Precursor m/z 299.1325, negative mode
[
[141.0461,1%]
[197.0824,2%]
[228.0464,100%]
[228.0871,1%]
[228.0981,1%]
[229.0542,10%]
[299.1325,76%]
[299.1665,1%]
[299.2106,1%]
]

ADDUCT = [M-H]-
CANDIDATE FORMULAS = C13H18F2N4O2 (0.0 ppm), C8H24N6O2S2 (-1.5 ppm), C14H22FN2O2P (-1.7 ppm), C16H20N4S (-3.6 ppm); 16 CHNOPSFCl formulas within 5 ppm
FORMULA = C16H20N4S
RDBE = 9
SMILES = n1(C)c(SCCC(C)C)nnc1-c1c[nH]c2ccccc12
INSTRUMENT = Orbitrap ID-X
COLLISION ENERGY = NCE 20
